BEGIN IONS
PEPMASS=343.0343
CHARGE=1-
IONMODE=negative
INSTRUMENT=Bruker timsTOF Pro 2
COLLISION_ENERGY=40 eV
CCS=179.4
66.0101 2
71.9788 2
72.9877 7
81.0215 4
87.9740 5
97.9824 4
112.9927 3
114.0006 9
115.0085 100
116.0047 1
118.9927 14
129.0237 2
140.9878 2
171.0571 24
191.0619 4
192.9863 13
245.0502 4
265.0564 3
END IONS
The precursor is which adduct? [M-H]-
What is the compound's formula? C12H13FN4O3S2
Substructures: amide, sulfonamide, benzene ring, aryl fluoride
Write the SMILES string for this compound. CC(C(=O)Nc1nnc(NS(C)(=O)=O)s1)c1ccccc1F
Compound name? 2-(2-fluorophenyl)-N-(5-methanesulfonamido-1,3,4-thiadiazol-2-yl)propanamide
